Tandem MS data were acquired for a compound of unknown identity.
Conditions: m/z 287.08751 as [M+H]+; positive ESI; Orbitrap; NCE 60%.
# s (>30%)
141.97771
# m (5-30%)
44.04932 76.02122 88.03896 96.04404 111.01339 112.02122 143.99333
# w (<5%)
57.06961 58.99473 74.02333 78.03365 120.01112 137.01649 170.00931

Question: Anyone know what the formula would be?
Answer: C12H18N2O2S2
Question: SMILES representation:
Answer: c1ccc(SSCCNC(=O)OC(C)(C)C)nc1
